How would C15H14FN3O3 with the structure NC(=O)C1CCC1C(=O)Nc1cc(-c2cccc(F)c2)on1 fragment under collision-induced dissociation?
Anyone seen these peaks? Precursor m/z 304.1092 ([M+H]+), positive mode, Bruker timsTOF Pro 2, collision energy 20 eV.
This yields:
98.0606;54 <C5H8NO+>
123.0251;5
126.0557;29
135.0450;5
179.0622;100 <C9H8FN2O+>
259.0875;40 <C14H12FN2O2+>
287.0832;95 <C15H12FN2O3+>
304.1097;12 <C15H15FN3O3+>
Collision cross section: 168.9
